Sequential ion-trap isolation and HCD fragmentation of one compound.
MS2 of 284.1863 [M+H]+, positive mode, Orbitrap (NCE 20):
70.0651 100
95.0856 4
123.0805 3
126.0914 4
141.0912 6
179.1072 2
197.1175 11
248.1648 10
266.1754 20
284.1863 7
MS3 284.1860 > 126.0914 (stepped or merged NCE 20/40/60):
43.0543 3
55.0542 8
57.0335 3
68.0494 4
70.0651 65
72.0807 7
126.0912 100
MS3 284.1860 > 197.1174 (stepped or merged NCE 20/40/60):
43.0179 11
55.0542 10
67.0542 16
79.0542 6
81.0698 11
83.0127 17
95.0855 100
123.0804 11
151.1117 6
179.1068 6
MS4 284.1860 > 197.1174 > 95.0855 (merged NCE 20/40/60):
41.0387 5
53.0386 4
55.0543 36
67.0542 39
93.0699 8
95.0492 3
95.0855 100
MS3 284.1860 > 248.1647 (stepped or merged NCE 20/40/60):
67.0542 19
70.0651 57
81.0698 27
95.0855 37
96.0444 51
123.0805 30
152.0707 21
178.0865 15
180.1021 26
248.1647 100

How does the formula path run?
C15H26NO4+ -(C8H14O3)-> C7H12NO+
C15H26NO4+ -(C4H9NO)-> C11H17O3+ -(C4H6O3)-> C7H11+
C15H26NO4+ -(H4O2)-> C15H22NO2+
formula	C15H25NO4
smiles	CC(C(=O)CCCCC(O)C(C)O)C(=O)N1C=CCC1
